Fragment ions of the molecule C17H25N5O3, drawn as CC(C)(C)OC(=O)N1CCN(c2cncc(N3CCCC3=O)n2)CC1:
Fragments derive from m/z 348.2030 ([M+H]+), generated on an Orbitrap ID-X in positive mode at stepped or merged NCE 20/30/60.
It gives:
348.2028 (36, C17H26N5O3+), 292.1407 (100, C13H18N5O3+), 248.1506 (57, C12H18N5O+), 205.1083 (30, C10H13N4O+), 179.0927 (3, C8H11N4O+), 164.0816 (3, C8H10N3O+), 163.0976 (25, C8H11N4+), 70.0649 (3, C4H8N+)
